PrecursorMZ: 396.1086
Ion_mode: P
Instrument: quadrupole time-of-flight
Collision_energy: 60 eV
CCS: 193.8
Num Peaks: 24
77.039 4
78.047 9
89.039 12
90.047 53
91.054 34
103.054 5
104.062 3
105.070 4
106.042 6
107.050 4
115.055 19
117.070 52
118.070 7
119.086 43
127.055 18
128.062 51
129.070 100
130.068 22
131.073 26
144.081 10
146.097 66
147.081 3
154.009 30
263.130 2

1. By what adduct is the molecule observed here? [M+H]+
2. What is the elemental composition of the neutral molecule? C19H19F2NO4S
3. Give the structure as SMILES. c1ccc2c(c1)C(CO)N(C(=O)Cc1ccc(S(=O)(=O)C(F)F)cc1)CC2
